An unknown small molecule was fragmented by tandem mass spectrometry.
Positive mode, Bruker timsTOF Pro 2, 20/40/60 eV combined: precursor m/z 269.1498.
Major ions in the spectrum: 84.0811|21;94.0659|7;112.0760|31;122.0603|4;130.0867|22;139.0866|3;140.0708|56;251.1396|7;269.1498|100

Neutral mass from [M+H]+: 269.1498 - 1.0073 = 268.1425 Da.
Candidates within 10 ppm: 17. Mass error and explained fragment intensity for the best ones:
C13H20N2O4 +0.8 ppm, 100%
C7H21N6O3P +4.7 ppm, 53%
C11H17FN6O -8.4 ppm, 44%
C11H19F3N2O2 +9.9 ppm, 49%
Most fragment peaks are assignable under C13H20N2O4, so it is kept (+0.8 ppm, RDBE 5).
Assign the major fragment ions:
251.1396 C13H19N2O3+, loss of water (H2O)
140.0708 C7H10NO2+, loss of C6H11NO2
130.0867 C6H12NO2+, loss of C7H9NO2
122.0603 C7H8NO+, loss of C6H13NO3
112.0760 C6H10NO+, loss of C7H11NO3
94.0659 C6H8N+, loss of C7H13NO4
84.0811 C5H10N+, loss of C8H11NO4; tetrahydropyridinium (piperidine type)
Which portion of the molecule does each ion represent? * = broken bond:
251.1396 *C(=O)C1CCCN(C(=O)C2CCN(C)C(=O)C2)C1
140.0708 *C(=O)C1CCN(C)C(=O)C1
130.0867 *N1CCCC(C(=O)O)C1
112.0760 *C1CCN(C)C(=O)C1
Everything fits CN1CCC(C(=O)N2CCCC(C(=O)O)C2)CC1=O, a C13H20N2O4 molecule.
